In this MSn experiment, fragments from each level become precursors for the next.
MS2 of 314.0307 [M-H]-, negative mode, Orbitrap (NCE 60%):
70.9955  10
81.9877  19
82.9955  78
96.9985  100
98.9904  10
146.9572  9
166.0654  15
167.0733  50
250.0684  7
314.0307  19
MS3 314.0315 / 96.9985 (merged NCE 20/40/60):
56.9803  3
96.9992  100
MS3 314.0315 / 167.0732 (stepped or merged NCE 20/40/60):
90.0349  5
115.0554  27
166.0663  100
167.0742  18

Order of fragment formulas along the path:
C16H12NO2S2-, minus C4H3O2S2 gives C12H9N-
Formula: C16H13NO2S2
Smiles: O=S(=O)(Nc1ccc(-c2ccccc2)cc1)c1cccs1
